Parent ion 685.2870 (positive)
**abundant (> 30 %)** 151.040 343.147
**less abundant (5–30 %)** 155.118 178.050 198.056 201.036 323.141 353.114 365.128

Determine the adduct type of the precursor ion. [2M+H]+
Molecular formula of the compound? C16H20F2N2O4
Molecular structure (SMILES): O=C(NCc1cc2c(cc1OC(F)F)OCO2)NC1CCCCC1
Instrument: Bruker timsTOF Pro 2
CE: 40 eV
CCS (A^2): 256.2
